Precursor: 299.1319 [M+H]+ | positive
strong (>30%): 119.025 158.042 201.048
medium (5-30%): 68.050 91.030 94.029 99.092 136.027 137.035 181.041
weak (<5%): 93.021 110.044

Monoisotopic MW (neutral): 298.1241
Formula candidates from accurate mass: C13H16F2N4O2 (+1.6 ppm), C16H18N4S (-2.0 ppm), C15H22O4S (+2.5 ppm), C12H26O4S2 (-8.8 ppm); 30 CHNOPSFCl formulas within 10 ppm
What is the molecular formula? C13H16F2N4O2
Precursor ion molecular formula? C13H17F2N4O2+
Peak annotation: 201.048 C8H7F2N2O2+; 181.041 C8H6FN2O2+; 158.042 C7H6F2NO+
Double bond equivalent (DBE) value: 7
Tentative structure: CC(CC#N)N(C)C(=O)Nc1cccc(OCC(F)F)n1
MS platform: Bruker timsTOF Pro 2
Collision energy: 40 eV
CCS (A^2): 168.4
